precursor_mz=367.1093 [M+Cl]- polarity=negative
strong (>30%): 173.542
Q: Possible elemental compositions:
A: C17H21ClN4O (-1.5 ppm), C16H25ClO5 (+2.6 ppm), C15H25O6P (+3.1 ppm), C14H22ClFN4O2 (-4.9 ppm); 30 CHNOPSFCl formulas within 5 ppm
Q: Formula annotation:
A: C17H21ClN4O
Q: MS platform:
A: Orbitrap ID-X
Q: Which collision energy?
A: NCE 15/20/60 merged
